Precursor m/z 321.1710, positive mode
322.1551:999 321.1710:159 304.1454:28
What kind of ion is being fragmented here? [M+H]+
Monoisotopic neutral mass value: 320.1637
Which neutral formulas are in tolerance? C19H20N4O (0.0 ppm), C11H22ClFN8 (-0.9 ppm), C13H25ClF4N2 (-1.6 ppm), C16H26F2O2S (+4.9 ppm); 15 CHNOPSFCl formulas within 5 ppm
Empirical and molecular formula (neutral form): C19H20N4O
Compound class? Organoheterocyclic compounds > Piperidines > Phenylpiperidines
Top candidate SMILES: NC(=O)c1cccc2cn(-c3ccc(C4CCCNC4)cc3)nc12
Putative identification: Niraparib
Instrument: Orbitrap ID-X
Which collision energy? NCE 20
